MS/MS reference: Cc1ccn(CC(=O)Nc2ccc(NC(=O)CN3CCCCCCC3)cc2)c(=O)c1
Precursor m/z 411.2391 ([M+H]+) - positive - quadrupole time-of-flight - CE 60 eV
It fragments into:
[78.035,3]
[92.050,23]
[94.066,94]
[122.061,83]
[126.129,100]
[150.056,20]
Ion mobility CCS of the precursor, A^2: 216.2
